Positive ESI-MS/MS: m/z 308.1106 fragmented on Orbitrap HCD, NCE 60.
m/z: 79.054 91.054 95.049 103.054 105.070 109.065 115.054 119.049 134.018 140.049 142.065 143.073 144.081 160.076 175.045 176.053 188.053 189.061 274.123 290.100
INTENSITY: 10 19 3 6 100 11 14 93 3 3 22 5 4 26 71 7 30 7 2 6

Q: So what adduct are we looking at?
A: [M+H]+
Q: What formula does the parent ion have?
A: C19H18NOS+
Q: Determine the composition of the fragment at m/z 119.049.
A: C8H7O+
Q: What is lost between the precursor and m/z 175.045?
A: C9H9O
Q: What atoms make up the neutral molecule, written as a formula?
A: C19H17NOS
Q: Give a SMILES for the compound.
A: Cc1ccc(C(=O)CSc2cc(C)c3ccccc3n2)cc1
